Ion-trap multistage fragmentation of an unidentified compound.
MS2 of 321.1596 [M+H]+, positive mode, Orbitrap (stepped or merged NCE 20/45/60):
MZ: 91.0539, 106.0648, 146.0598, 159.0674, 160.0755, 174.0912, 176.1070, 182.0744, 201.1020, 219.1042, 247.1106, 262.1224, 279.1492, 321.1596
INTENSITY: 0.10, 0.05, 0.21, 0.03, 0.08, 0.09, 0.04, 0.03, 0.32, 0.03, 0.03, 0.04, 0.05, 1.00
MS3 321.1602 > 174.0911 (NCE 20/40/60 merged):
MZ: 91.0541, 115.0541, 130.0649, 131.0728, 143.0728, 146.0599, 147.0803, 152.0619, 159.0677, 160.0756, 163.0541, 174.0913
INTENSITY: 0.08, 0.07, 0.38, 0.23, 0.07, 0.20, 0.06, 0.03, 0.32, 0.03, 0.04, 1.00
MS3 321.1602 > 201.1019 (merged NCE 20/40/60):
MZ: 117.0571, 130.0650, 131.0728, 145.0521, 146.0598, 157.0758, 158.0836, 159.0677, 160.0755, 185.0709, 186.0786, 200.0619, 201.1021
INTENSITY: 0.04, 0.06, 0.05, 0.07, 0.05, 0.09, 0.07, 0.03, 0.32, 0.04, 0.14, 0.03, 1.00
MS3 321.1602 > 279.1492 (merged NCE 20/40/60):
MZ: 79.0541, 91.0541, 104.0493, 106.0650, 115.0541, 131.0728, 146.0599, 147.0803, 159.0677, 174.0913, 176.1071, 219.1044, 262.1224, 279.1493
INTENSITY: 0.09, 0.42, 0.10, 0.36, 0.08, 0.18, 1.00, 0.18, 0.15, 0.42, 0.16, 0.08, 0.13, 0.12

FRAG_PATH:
C20H21N2O2+ -(C9H9NO)-> C11H12NO+
C20H21N2O2+ -(C8H8O)-> C12H13N2O+
C20H21N2O2+ -(C2H2O)-> C18H19N2O+
Question: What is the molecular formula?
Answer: C20H20N2O2
Question: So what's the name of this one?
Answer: 2-acetyl-8-methoxy-3-phenyl-3,3a,4,5-tetrahydro-2H-benzo[g]indazole
Question: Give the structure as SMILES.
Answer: COc1ccc2c(c1)C1=NN(C(C)=O)C(c3ccccc3)C1CC2
